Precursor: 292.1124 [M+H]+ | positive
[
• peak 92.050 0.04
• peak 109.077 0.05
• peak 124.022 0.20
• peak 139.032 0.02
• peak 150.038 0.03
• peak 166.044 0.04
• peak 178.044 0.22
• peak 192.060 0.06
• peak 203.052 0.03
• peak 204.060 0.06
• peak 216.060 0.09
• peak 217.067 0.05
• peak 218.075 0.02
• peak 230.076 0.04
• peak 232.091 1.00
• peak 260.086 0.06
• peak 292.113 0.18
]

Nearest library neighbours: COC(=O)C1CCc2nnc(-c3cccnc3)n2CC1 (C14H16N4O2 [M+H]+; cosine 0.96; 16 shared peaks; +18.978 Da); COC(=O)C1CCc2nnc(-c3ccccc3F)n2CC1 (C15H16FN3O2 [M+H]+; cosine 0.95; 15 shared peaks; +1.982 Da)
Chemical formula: C14H17N3O2S
Interpreted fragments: 260.086 C13H14N3OS+, 232.091 C12H14N3S+, 216.060 C11H10N3S+, 192.060 C9H10N3S+, 178.044 C8H8N3S+
Assigned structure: COC(=O)C1CCc2nnc(-c3ccc(C)s3)n2CC1
MS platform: Bruker timsTOF Pro 2
Energy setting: 40 eV
CCS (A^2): 166.2
